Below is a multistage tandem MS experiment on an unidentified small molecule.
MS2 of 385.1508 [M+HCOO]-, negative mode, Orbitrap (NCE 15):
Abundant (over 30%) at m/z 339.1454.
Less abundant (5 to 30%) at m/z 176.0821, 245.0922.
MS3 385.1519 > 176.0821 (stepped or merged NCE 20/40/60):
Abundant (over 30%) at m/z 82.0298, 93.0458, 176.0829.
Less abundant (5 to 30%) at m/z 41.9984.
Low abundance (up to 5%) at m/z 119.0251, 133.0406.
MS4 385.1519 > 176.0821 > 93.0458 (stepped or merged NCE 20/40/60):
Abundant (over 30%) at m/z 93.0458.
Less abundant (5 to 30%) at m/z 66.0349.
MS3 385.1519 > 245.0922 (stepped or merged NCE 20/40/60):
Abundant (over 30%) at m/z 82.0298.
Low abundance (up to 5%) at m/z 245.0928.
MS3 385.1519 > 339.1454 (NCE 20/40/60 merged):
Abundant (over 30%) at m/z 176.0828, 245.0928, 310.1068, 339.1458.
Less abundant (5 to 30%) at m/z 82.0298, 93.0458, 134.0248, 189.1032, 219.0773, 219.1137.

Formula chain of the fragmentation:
C19H21N4O5- -(C10H11NO4)-> C9H10N3O- -(C4H5NO)-> C5H5N2-
C19H21N4O5- -(C6H8N2O2)-> C13H13N2O3-
C19H21N4O5- -(CH2O2)-> C18H19N4O3-
1. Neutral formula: C18H20N4O3
2. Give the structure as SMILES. CCOc1ccc(NC(=O)N2CCN(c3cccnc3)C(=O)C2)cc1
